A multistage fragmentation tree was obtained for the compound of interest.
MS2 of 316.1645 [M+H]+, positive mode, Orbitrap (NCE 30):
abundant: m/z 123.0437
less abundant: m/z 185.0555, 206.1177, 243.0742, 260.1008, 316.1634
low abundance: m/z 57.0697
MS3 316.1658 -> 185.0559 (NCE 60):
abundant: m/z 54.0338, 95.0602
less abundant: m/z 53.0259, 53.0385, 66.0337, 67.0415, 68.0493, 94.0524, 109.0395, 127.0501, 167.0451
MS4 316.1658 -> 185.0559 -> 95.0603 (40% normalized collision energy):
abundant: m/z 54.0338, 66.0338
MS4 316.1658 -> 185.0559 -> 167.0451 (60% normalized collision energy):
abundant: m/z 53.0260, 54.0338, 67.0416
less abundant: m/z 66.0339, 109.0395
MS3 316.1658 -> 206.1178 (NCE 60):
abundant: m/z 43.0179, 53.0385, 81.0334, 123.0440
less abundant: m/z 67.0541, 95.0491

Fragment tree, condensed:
C17H22N3O3+ -(C5H6N2O)-> C12H16NO2+
- what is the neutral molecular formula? C17H21N3O3
- SMILES: Cc1ccc(OC2CCCN(C(=O)c3cc(C)oc3C)C2)nn1
